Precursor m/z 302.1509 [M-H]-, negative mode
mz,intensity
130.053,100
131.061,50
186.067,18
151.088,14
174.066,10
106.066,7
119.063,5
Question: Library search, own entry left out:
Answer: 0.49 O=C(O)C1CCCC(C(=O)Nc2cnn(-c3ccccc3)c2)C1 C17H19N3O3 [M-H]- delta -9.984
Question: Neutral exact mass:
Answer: 303.1583
Question: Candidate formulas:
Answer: C16H21N3O3 (-0.4 ppm), C10H22N7O2P (+3.0 ppm), C10H23F2N3O5 (-7.9 ppm); 21 CHNOPSFCl formulas within 10 ppm
Question: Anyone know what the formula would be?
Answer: C16H21N3O3
Question: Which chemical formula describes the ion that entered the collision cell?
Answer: C16H20N3O3-
Question: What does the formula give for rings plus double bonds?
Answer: 8
Question: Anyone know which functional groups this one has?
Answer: alcohol; benzene ring
Question: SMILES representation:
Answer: Cc1ccc(-c2noc(NCC3(CCO)CCOC3)n2)cc1
Question: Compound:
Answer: 2-[3-({[3-(4-methylphenyl)-1,2,4-oxadiazol-5-yl]amino}methyl)oxolan-3-yl]ethan-1-ol
Question: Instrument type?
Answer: Bruker timsTOF Pro 2
Question: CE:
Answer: 60 eV
Question: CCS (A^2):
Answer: 178.9
